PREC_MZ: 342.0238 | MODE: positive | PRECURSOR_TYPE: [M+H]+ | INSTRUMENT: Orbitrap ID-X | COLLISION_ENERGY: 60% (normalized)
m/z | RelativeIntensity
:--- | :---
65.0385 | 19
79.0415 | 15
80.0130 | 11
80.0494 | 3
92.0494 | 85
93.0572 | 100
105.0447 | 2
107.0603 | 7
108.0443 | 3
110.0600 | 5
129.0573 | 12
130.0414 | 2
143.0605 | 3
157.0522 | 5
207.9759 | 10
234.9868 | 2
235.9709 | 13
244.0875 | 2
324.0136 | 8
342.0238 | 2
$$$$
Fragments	93.0572 C6H7N+; 92.0494 C6H6N+; 79.0415 C5H5N+
Formula	C16H12BrN3O
Rdbe	12
Groups	benzene ring, pyridine, aryl bromide
Smiles	O=c1ccc(-c2cccc(Br)c2)nn1Cc1cccnc1
